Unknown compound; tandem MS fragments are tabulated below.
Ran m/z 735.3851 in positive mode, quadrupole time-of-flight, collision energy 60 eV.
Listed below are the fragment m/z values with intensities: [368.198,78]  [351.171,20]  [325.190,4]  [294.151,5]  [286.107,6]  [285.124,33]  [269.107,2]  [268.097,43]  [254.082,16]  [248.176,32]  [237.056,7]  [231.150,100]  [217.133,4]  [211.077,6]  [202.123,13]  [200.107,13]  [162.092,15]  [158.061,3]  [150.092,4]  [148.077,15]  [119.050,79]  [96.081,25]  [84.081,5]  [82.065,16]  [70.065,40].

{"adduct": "[2M+H]+", "formula": "C21H25N3O3", "smiles": "CNC1CCN(C(=O)c2cccc(COc3ccccc3C(N)=O)c2)CC1", "name": "2-({3-[4-(methylamino)piperidine-1-carbonyl]phenyl}methoxy)benzamide"}
